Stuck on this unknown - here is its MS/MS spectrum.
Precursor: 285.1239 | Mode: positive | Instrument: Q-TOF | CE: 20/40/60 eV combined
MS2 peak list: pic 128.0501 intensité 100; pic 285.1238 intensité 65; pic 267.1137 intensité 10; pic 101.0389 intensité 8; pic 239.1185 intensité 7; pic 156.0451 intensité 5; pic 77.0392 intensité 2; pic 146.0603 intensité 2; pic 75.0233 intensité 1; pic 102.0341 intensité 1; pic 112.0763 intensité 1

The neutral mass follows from [M+H]+ as 285.1239 - 1.0073 = 284.1166 Da.
My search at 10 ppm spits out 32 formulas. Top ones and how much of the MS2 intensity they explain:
C9H16N8OS -0.5 ppm, 91%
C7H18FN6O3P +1.5 ppm, 97%
C16H16N2O3 +1.9 ppm, 100%
C10H17N6O2P +5.5 ppm, 96%
C9H13FN8O2 +7.3 ppm, 100%
Result: C16H16N2O3 (+1.9 ppm, RDBE 10). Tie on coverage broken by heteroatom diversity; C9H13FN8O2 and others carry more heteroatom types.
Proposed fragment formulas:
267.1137 C16H15N2O2+, loss of water (H2O)
239.1185 C15H15N2O+, loss of formic acid (or H2O + CO) (CH2O2)
156.0451 C10H6NO+, loss of C6H11NO2
128.0501 C9H6N+, loss of C7H11NO3
Interpreted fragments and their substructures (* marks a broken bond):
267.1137 *C(=O)C1CCN(C(=O)c2nccc3ccccc23)CC1
239.1185 *C1CCN(C(=O)c2nccc3ccccc23)CC1
156.0451 *C(=O)c1nccc2ccccc12
128.0501 *c1nccc2ccccc12
Answer: C16H16N2O3, O=C(O)C1CCN(C(=O)c2nccc3ccccc23)CC1
Heads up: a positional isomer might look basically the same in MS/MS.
